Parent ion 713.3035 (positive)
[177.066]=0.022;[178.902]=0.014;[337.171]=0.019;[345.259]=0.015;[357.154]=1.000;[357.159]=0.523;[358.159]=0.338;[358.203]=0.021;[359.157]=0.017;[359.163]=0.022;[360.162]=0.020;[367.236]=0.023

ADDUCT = [2M+H]+
FORMULA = C18H20N4O4
GROUPS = amide, lactam, methoxy, benzene ring, pyrazole
SMILES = COc1ccc2c(c1)N(C(=O)c1n[nH]c3c1CC(C)OC3C)CC(=O)N2
INSTRUMENT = Bruker timsTOF Pro 2
COLLISION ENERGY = 20 eV
CCS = 268.4
